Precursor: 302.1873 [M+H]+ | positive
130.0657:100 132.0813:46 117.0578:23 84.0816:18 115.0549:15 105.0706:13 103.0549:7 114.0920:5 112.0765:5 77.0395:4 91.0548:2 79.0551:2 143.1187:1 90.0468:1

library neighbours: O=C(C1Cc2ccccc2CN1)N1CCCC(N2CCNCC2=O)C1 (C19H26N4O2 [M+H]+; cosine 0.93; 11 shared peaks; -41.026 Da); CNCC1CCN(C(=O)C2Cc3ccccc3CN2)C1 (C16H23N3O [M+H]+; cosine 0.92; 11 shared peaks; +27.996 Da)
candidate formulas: C12H26F3N3S (+0.2 ppm), C17H23N3O2 (+3.3 ppm), C14H27N3O2S (-7.9 ppm), C12H21F2N7 (-8.7 ppm); 16 CHNOPSFCl formulas within 10 ppm
formula: C17H23N3O2
rdbe: 8
smiles: CNC(=O)C1CCCN(C(=O)C2Cc3ccccc3CN2)C1
instrument: Bruker timsTOF Pro 2
collision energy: 60 eV
ccs: 171.8
